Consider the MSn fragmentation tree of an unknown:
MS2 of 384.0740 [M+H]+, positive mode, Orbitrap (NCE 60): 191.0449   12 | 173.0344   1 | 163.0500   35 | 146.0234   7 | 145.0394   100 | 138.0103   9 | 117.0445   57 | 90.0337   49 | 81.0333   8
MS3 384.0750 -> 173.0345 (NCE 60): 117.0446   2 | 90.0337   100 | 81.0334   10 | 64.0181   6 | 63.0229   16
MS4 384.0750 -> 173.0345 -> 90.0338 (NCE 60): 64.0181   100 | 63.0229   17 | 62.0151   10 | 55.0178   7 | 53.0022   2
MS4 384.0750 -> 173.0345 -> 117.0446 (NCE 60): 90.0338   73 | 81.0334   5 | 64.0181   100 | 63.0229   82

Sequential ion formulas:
C19H15ClN3O4+ -(C10H10ClNO2)-> C9H5N2O2+ -(C3HNO2)-> C6H4N+
C19H15ClN3O4+ -(C10H10ClNO2)-> C9H5N2O2+ -(C2O2)-> C7H5N2+
{"formula": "C19H14ClN3O4", "smiles": "O=C(OC1CCN(c2ccccc2Cl)C1=O)c1n[nH]c(=O)c2ccccc12"}
